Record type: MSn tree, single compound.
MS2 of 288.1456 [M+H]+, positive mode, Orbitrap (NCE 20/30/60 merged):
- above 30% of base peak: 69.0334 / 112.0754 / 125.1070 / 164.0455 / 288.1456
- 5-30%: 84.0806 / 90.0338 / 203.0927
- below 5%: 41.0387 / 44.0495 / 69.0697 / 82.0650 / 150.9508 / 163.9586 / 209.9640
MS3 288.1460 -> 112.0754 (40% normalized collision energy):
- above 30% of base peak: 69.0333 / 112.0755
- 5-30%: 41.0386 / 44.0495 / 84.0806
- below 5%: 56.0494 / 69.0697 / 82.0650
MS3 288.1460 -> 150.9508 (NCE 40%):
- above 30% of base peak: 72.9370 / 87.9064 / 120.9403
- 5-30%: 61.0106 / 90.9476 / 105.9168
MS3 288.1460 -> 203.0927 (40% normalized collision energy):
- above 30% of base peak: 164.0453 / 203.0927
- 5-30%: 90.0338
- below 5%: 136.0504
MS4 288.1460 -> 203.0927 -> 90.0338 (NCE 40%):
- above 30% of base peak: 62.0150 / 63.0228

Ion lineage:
C14H18N5O2+ -(C8H8N4O)-> C6H10NO+
C14H18N5O2+ -(C4H7NO)-> C10H11N4O+
1. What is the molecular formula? C14H17N5O2
2. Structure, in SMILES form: CN(CCN1CCCC1=O)C(=O)c1cccc2ncnn12
